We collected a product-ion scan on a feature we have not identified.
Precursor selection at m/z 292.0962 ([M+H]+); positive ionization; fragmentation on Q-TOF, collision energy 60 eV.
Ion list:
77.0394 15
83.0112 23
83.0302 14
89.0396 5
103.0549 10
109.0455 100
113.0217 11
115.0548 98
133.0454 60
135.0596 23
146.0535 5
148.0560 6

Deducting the [M+H]+ adduct from the precursor gives 292.0962 - 1.0073 = 291.0889 Da.
Mass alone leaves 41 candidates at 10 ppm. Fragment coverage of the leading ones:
C8H11F2N7O3 -0.8 ppm, 100%
C13H13F4NO2 +2.3 ppm, 100%
C11H10FN7O2 +3.2 ppm, 100%
Equal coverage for C13H13F4NO2 and C8H11F2N7O3 in the MS/MS; the formula we report is C13H13F4NO2 (+2.3 ppm, RDBE 6).
Peak-by-peak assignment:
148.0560 C9H7FN+, loss of C4H7F3O2
135.0596 C9H8F+, loss of C4H6F3NO2
113.0217 C3H4F3O+, loss of C10H10FNO
83.0302 C2H5F2O+, loss of C11H9F2NO
83.0112 C2H2F3+, loss of C11H12FNO2
77.0394 C3H6FO+, loss of C10H8F3NO
Observed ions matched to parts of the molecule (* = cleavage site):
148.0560 *NC1CC1c1cccc(F)c1
135.0596 *C1CC1c1cccc(F)c1
113.0217 *COCC(F)(F)F
83.0112 *CC(F)(F)F
Record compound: N-[2-(3-fluorophenyl)cyclopropyl]-2-(2,2,2-trifluoroethoxy)acetamide [C13H13F4NO2] C1(c2cccc(F)c2)CC1NC(=O)COCC(F)(F)F
